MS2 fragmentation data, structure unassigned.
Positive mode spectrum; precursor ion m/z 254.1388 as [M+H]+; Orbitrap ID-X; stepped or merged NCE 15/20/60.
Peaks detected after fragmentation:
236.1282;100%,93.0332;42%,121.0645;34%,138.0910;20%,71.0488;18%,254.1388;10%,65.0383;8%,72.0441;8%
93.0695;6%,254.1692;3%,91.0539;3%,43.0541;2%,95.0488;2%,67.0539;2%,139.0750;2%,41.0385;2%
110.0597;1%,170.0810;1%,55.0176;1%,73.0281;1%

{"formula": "C13H19NO4", "smiles": "O=C(NC1C2CCC(C2)C1C(=O)O)C1CCCO1"}
